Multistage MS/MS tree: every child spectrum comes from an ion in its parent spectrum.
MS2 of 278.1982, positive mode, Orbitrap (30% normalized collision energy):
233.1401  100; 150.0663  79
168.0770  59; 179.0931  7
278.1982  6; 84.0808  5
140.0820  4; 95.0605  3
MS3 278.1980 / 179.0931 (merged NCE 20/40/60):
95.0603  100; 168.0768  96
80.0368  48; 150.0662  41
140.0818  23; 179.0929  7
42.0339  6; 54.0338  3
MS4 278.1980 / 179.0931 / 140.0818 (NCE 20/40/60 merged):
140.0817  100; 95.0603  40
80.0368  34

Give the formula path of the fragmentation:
C14H24N5O+, minus C6H13N gives C8H11N4O+, minus C2HN gives C6H10N3O+
adduct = [M+H]+
formula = C14H23N5O
smiles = CN(C)c1cnc(C(=O)N2CCCC(N(C)C)C2)cn1
